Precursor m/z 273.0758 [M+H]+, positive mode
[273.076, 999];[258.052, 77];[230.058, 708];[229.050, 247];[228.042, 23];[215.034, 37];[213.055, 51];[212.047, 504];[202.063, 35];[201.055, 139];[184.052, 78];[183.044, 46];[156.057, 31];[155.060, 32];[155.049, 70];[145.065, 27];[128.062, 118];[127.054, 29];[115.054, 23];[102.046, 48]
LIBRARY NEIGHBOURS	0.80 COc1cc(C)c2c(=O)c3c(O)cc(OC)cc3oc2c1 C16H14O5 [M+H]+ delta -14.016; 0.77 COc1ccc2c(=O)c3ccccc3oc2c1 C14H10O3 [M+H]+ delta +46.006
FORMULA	C15H12O5
FRAGMENTS	258.052 C14H10O5+; 230.058 C13H10O4+; 229.050 C13H9O4+; 213.055 C13H9O3+; 212.047 C13H8O3+; 201.055 C12H9O3+; 184.052 C12H8O2+; 183.044 C12H7O2+
NP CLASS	Polyketides / Xanthones
NAME	Griseoxanthone C
SMILES	COc1cc(O)c2c(=O)c3c(C)cc(O)cc3oc2c1
INSTRUMENT	Orbitrap ID-X, MSn scans merged into one pseudo-MS2
COLLISION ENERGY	merged NCE 20/40/60
